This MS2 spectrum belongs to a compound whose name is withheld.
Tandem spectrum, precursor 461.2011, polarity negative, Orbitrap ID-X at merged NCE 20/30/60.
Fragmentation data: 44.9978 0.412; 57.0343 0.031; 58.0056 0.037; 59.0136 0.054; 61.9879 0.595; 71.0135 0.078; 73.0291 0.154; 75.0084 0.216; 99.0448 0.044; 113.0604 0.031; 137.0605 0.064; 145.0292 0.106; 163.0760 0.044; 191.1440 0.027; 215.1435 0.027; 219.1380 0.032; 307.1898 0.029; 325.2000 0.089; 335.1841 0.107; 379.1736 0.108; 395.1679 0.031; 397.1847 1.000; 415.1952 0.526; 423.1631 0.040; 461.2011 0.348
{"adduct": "[M+HCOO]-", "fragments": "415.1952 C20H31O9-; 397.1847 C20H29O8-; 44.9978 CHO2-", "neutral_losses": "CH2O2 (formic acid from the adduct) to 415.1952", "formula": "C20H32O9", "rdbe": "5", "class": "Lipids and lipid-like molecules > Prenol lipids > Terpene lactones", "smiles": "OC12C(O)C(=O)OC3CC4C(C)(O)CC(O)C(O)C4(C)C(C(O)C(O)C1C)C32C"}
